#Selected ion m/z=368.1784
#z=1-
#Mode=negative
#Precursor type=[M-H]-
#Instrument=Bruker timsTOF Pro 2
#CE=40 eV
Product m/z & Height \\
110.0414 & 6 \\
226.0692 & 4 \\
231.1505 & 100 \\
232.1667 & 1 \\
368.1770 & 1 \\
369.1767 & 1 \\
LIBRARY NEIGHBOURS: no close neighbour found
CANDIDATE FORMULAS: C23H28ClNO (-0.7 ppm), C21H24FN3O2 (+1.1 ppm), C16H33ClNO4P (+5.7 ppm), C16H27N5O3S (+6.0 ppm), C12H28ClN7O4 (-9.4 ppm); 53 CHNOPSFCl formulas within 10 ppm
FORMULA: C21H24FN3O2
RDBE: 11
SMILES: c1(NC(=O)C(c2ccccc2)N2CCC(CC(N)=O)CC2)ccc(F)cc1
NAME: 2-[4-(carbamoylmethyl)piperidin-1-yl]-N-(4-fluorophenyl)-2-phenylacetamide
